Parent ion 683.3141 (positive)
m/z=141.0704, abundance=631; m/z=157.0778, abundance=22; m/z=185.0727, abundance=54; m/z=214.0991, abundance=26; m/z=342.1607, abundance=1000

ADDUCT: [2M+H]+
FORMULA: C22H19N3O
FRAGMENTS: 342.1607 C22H20N3O+; 185.0727 C11H9N2O+; 141.0704 C11H9+
GROUPS: amide; benzene ring; pyrazole
SMILES: O=C(Cc1ccc(-n2cccn2)cc1)NCc1ccc2ccccc2c1
NAME: N-[(naphthalen-2-yl)methyl]-2-[4-(1H-pyrazol-1-yl)phenyl]acetamide
INSTRUMENT: Bruker timsTOF Pro 2
COLLISION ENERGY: 20/40/60 eV combined
CCS: 245.6
